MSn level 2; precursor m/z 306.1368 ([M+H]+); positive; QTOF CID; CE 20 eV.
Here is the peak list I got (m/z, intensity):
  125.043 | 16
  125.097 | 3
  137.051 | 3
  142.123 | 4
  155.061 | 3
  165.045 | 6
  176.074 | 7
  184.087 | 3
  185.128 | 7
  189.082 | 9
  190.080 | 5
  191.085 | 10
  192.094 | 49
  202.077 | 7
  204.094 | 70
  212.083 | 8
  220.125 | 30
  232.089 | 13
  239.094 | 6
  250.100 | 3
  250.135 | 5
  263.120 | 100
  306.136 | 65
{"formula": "C14H16FN5O2", "smiles": "CCOCC(=O)Nc1cc(-n2nnnc2C2CC2)ccc1F", "name": "N-[5-(5-cyclopropyl-1H-1,2,3,4-tetrazol-1-yl)-2-fluorophenyl]-2-ethoxyacetamide"}
